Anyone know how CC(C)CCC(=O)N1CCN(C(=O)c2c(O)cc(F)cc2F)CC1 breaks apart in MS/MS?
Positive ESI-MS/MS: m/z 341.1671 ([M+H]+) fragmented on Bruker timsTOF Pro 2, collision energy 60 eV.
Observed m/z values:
msms:
  79.055: 5
  81.071: 14
  87.093: 57
  101.020: 20
  129.015: 3
  157.010: 100
